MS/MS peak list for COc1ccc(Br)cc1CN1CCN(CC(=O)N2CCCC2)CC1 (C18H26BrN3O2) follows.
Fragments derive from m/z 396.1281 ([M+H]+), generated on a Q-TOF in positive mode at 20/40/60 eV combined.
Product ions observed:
# +++ (> 30 %)
396.1287, 198.9756, 168.9653, 297.0601
# ++ (5–30 %)
97.0762
Ion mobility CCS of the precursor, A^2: 186.0
